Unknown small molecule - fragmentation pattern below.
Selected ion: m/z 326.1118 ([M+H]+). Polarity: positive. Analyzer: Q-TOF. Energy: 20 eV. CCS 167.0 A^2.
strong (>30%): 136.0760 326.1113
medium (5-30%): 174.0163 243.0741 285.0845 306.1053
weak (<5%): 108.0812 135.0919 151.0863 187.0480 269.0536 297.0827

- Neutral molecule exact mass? 325.1038
- Can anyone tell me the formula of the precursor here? C15H15F3N3O2+
- Fragment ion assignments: 306.1053 C15H14F2N3O2+, 243.0741 C11H10F3N2O+, 174.0163 C7H3F3NO+, 151.0863 C8H11N2O+, 136.0760 C8H10NO+, 135.0919 C8H11N2+, 108.0812 C7H10N+
- What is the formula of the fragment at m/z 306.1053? C15H14F2N3O2+
- Which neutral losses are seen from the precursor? FH (hydrogen fluoride) to 306.1053
- Proposed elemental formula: C15H14F3N3O2
- What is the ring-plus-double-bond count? 9
- Detected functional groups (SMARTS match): amide; pyridine; pyrrolidine; trifluoromethyl
- Identify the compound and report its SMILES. c1nc(C(F)(F)F)ccc1C(=O)N1CCCC1c1cc(C)no1
